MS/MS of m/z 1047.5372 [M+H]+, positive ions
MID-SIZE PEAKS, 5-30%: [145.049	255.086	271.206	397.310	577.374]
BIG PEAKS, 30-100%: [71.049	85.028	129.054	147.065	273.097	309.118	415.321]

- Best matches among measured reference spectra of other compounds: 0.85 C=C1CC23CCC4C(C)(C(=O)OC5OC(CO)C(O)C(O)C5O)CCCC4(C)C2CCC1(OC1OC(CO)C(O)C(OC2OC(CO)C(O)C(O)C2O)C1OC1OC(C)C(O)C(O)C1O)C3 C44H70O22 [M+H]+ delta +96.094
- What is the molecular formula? C51H82O22
- Label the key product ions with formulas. 415.321 C27H43O3+; 309.118 C12H21O9+; 147.065 C6H11O4+; 129.054 C6H9O3+; 85.028 C4H5O2+
- What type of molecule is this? Lipids and lipid-like molecules > Steroids and steroid derivatives
- Biosynthetic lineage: Terpenoids > Steroids > Spirostane steroids
- Structure, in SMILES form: OC1C(CO)OC(OC2C(O)C(CO)OC(OC3C(CO)OC(OC4CCC5(C)C(=CCC6C5CCC5(C)C6CC6OC7(CCC(C)CO7)C(C)C65)C4)C(OC4OC(C)C(O)C(O)C4O)C3O)C2O)C(O)C1O
- Name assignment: Zingiberen newsaponin
- Name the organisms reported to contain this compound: Balanites aegyptiaca, Dioscorea zingiberensis, Dioscorea villosa and 1 more
- Which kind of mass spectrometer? Orbitrap ID-X
- CE: stepped or merged NCE 15/20/60
